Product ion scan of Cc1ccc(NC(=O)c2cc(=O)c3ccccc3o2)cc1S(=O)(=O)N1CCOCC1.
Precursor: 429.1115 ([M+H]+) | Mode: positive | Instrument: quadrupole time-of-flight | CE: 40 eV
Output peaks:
major (> 30 %) at m/z 86.060, 235.075, 250.087, 278.081.
moderate (5–30 %) at m/z 107.049, 121.029, 173.024, 234.091.
